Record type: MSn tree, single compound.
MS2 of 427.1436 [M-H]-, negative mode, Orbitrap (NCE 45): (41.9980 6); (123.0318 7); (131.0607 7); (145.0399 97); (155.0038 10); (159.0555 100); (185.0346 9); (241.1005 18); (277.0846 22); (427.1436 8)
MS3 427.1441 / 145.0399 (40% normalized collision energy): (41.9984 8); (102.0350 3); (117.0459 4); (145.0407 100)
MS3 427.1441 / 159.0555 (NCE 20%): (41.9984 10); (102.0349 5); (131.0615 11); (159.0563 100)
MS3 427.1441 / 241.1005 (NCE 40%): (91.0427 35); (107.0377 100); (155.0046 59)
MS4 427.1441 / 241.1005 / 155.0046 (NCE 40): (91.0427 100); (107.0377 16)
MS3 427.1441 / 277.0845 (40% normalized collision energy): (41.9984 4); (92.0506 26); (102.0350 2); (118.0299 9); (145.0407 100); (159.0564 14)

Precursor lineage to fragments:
C21H23N4O4S-, minus C10H6N2O2 gives C11H17N2O2S-, minus C5H12N gives C6H5NO2S-
C21H23N4O4S-, minus C5H12NO2S gives C16H11N3O2-
Empirical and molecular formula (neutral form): C21H24N4O4S
SMILES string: CCCCN(C)S(=O)(=O)c1ccc(NC(=O)Cn2cnc3ccccc3c2=O)cc1
